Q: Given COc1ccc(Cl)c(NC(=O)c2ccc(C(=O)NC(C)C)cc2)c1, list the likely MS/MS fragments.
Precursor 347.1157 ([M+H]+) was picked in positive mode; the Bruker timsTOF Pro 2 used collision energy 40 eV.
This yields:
77.0387/4
103.0181/11
104.0257/4
105.0339/23
120.0449/10
122.0601/4
129.0105/7
130.0291/3
134.0969/2
148.0397/100
156.0209/9
184.0169/3
190.0865/11
225.0788/37
237.0658/5
255.0769/4
260.0484/2
262.0626/2
288.0430/30
305.0694/8
